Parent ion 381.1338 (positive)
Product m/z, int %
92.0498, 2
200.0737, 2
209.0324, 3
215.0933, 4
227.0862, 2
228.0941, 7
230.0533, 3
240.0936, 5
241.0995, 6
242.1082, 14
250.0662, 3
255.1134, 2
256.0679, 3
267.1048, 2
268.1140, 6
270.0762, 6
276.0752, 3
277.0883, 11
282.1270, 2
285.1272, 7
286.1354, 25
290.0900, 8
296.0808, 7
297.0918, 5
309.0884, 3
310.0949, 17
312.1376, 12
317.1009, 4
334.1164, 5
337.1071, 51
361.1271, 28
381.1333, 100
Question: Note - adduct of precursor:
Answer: [M+H]+
Question: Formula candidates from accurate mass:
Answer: C18H16F4N4O (+1.3 ppm), C15H17F5N4O2 (-1.7 ppm), C13H27Cl2FN2O5 (-4.2 ppm), C17H20F4O5 (+4.8 ppm), C18H24N2O3S2 (+9.7 ppm); 137 CHNOPSFCl formulas within 10 ppm
Question: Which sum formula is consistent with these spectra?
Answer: C18H16F4N4O
Question: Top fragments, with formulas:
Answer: 361.1271 C18H16F3N4O+, 337.1071 C16H13F4N4+, 312.1376 C17H17FN4O+
Question: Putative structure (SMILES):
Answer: Cc1cc(N2CCOCC2)n2nc(C(F)(F)F)c(-c3ccc(F)cc3)c2n1
Question: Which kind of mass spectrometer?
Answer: Bruker timsTOF Pro 2
Question: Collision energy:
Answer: 40 eV
Question: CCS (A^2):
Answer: 186.4
